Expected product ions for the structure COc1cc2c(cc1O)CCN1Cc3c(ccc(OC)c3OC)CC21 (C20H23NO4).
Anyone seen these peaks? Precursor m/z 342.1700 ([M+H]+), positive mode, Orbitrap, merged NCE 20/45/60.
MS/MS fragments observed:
big peaks: [163.0629 [C9H9NO2+] 178.0864 [C10H12NO2+]]
mid-size peaks: [91.0542 [C7H7+] 151.0754 [C9H11O2+] 342.1702 [C20H24NO4+]]
small peaks: [119.0491 [C8H7O+] 150.0676 [C9H10O2+] 165.0912 [C10H13O2+] 176.0709 [C10H10NO2+]]
